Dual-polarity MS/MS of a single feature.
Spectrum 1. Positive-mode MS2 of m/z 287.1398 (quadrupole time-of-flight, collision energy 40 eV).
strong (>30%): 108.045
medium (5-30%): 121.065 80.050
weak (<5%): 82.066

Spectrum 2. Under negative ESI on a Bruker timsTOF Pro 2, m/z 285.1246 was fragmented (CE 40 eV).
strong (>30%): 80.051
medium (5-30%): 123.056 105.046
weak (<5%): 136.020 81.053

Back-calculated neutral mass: 286.1325 from 287.1398 as [M+H]+, 286.1319 from 285.1246 as [M-H]-.
formula: C16H18N2O3
fragments: from the [M-H]- precursor, 123.056 C6H7N2O-; 105.046 C6H5N2-; 80.051 C5H6N-
smiles: COC(=O)CC(NC(=O)c1c[nH]cc1C)c1ccccc1
